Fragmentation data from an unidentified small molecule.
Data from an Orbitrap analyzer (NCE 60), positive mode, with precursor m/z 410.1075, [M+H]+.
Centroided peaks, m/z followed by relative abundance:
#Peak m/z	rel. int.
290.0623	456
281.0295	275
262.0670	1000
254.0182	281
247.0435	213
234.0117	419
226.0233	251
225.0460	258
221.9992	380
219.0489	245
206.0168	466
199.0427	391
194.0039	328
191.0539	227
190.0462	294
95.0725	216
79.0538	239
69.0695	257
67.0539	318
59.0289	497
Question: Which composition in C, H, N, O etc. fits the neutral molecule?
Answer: C19H18ClF2N3O3
Question: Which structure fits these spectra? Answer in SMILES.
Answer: Clc1c(N2CC(N)C3(CC3)C2)c(F)cc2c(=O)c(C(=O)O)cn(C3CC3F)c12
Question: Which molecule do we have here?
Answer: Sitafloxacin
